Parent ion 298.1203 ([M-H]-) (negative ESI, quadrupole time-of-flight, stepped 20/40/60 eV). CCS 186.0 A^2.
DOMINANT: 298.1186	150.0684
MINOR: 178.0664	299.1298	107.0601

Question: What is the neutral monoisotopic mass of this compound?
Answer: 299.1270
Question: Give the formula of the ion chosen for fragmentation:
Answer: C16H16N3O3-
Question: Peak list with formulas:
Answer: 150.0684 C7H8N3O-; 107.0601 C6H7N2-
Question: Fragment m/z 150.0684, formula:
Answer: C7H8N3O-
Question: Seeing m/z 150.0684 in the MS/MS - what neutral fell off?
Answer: C9H8O2
Question: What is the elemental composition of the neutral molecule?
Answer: C16H17N3O3
Question: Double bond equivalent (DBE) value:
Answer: 10
Question: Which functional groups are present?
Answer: amide; benzene ring; pyrazole
Question: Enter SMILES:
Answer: O=C(NCc1cccc2c1OCCO2)c1cc(C2CC2)[nH]n1
